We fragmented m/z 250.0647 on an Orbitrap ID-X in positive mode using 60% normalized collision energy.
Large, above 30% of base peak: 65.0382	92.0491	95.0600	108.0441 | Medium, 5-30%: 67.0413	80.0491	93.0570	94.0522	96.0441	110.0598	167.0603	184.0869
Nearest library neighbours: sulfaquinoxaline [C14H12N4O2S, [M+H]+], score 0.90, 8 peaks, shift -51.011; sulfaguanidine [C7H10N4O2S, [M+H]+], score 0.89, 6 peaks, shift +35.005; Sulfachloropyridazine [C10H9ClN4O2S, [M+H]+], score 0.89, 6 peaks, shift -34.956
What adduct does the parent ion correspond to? [M+H]+
Elemental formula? C11H11N3O2S
Notes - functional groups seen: aniline nitrogen, sulfonamide, benzene ring, pyridine
Molecular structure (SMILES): Nc1ccc(S(=O)(=O)Nc2ccccn2)cc1
Known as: sulfapyridine
